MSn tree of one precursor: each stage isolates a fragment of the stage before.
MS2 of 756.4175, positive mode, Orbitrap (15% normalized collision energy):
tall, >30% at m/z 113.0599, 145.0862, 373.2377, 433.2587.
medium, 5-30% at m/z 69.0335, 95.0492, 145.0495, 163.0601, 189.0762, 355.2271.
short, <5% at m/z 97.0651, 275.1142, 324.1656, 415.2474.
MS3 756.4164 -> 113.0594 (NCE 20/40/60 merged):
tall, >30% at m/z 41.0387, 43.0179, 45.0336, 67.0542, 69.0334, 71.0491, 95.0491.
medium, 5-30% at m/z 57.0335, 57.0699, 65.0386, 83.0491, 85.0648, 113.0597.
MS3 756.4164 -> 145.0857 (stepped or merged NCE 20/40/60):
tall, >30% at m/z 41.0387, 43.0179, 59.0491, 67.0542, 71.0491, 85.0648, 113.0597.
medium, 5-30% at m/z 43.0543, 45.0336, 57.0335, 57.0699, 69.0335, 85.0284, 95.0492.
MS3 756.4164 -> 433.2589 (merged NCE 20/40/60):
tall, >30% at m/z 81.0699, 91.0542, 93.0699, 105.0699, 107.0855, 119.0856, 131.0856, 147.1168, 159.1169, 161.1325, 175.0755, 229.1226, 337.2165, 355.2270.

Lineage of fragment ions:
C38H62NO14+ -(C32H53NO12)-> C6H9O2+
C38H62NO14+ -(C31H49NO11)-> C7H13O3+
C38H62NO14+ -(C13H25NO8)-> C25H37O6+
- Adduct: [M+NH4]+
- Molecular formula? C38H58O14
- Natural-product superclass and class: Terpenoids; Steroids
- Give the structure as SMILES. COC1CC(OC2CCC3(C)C(CCC4C3CCC3(C)C(C5=CC(=O)OC5)C(OC(C)=O)CC43O)C2)OC(C)C1OC1OC(CO)C(O)C(O)C1O
- Best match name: Urechitoxin
- What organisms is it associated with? Pentalinon luteum, Nerium oleander
